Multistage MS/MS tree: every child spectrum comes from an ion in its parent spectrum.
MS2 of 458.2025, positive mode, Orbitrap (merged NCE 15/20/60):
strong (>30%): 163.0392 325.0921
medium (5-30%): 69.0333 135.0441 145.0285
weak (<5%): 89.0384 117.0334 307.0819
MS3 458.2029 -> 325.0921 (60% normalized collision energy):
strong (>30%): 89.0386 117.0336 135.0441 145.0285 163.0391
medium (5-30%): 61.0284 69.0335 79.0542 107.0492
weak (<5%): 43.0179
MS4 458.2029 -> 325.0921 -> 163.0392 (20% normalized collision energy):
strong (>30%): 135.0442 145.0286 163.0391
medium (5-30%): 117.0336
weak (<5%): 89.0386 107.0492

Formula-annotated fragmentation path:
C21H32NO10+ -(C6H15NO2)-> C15H17O8+ -(C6H10O5)-> C9H7O3+
{"adduct": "[M+NH4]+", "formula": "C21H28O10", "np_class": "Shikimates and Phenylpropanoids; Phenylpropanoids (C6-C3); Cinnamic acids and derivatives", "smiles": "O=C(C=Cc1ccc(O)c(O)c1)OC1C(OC2CCCCC2O)OC(CO)C(O)C1O", "name": "Grandidentoside", "reported_from": "Populus grandidentata"}
